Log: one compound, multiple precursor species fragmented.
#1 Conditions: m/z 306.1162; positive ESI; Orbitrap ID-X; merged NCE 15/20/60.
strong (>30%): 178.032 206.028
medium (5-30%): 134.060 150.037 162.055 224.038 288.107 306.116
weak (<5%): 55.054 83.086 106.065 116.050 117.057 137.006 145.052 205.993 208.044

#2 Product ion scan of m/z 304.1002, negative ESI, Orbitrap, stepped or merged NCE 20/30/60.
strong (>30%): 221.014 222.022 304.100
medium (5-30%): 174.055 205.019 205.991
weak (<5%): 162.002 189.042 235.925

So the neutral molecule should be 305.1089 from 306.1162 as [M+H]+; 305.1075 from 304.1002 as [M-H]-.
Question: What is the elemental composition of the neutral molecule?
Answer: C16H19NO3S
Question: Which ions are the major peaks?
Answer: from the [M+H]+ precursor, 224.038 C10H10NO3S+; 206.028 C10H8NO2S+; 178.032 C9H8NOS+; 162.055 C9H8NO2+; 134.060 C8H8NO+
Question: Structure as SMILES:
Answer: Cn1c(=O)c([S+]([O-])C2CCCCC2)c(O)c2ccccc21
